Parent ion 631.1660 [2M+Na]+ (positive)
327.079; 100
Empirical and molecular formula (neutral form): C15H16N2O3S
IHD? 9
Instrument: Bruker timsTOF Pro 2
Collision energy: 20 eV
Collision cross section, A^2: 224.8
